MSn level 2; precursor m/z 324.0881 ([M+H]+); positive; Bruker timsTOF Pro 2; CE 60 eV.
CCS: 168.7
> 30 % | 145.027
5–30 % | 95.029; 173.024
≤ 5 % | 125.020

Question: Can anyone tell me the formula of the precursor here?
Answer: C13H17F3NO3S+
Question: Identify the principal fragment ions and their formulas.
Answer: 145.027 C7H4F3+
Question: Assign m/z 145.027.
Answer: C7H4F3+
Question: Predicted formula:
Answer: C13H16F3NO3S
Question: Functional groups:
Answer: amide, benzene ring, trifluoromethyl
Question: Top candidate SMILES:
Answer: CCS(=O)(=O)CC(C)NC(=O)c1ccc(C(F)(F)F)cc1
